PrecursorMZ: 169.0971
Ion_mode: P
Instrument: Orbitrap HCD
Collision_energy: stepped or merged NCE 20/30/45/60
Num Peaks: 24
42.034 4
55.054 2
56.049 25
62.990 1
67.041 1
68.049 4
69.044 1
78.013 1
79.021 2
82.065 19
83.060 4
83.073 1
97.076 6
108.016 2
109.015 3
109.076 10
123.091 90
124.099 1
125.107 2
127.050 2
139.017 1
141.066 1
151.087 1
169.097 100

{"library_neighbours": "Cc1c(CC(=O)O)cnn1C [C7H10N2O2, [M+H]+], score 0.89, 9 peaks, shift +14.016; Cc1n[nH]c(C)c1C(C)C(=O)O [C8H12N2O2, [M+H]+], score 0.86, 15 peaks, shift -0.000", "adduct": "[M+H]+", "formula": "C8H12N2O2", "neutral_losses": "CH2O2 (formic acid (or H2O + CO)) to 123.091, C2H4O2 (acetic acid) to 109.076", "smiles": "C(=O)(O)Cc1c(C)nn(C)c1C"}
